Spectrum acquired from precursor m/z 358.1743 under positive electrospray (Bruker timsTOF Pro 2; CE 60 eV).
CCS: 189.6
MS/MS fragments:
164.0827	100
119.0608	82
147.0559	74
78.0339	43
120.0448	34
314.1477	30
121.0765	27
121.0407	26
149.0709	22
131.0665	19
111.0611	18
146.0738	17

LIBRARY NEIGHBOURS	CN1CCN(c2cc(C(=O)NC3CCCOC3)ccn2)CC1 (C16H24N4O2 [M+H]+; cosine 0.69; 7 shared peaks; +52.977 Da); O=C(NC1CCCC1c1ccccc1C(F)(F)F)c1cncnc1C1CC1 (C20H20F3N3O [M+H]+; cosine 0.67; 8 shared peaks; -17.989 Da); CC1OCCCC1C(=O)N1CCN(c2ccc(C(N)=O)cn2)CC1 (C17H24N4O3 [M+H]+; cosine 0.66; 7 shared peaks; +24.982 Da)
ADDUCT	[M+H]+
FORMULA	C17H22F3N3O2
PRECURSOR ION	C17H23F3N3O2+
NAME	6-(morpholin-4-yl)-N-[2-(trifluoromethyl)cyclohexyl]pyridine-3-carboxamide
SMILES	O=C(NC1CCCCC1C(F)(F)F)c1ccc(N2CCOCC2)nc1
